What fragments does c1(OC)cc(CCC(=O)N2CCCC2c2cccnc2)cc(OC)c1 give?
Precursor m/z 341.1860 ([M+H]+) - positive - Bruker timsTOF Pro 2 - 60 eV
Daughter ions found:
{peak(165.0916, 17); peak(151.0761, 100); peak(150.0684, 11); peak(149.1080, 12); peak(147.0924, 18); peak(135.0813, 7); peak(132.0819, 23); peak(130.0661, 39); peak(120.0817, 8); peak(117.0583, 39); peak(115.0551, 7); peak(106.0672, 11); peak(105.0710, 22); peak(103.0551, 16); peak(94.0664, 8); peak(91.0552, 28); peak(80.0508, 15); peak(79.0557, 11); peak(77.0401, 23)}
